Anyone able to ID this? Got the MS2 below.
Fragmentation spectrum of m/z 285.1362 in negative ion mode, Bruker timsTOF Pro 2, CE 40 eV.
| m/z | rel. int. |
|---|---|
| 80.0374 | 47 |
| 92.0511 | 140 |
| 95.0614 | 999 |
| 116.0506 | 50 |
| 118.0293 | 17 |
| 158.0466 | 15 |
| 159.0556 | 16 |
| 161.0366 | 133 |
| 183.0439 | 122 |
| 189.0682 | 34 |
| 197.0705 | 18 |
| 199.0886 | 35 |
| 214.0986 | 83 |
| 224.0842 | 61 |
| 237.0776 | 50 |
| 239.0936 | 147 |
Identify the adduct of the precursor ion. [M-H]-
Candidate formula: C15H18N4O2
Proposed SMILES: n1cc(C(=O)Nc2ccccc2C(=O)NCC)c(C)n1C
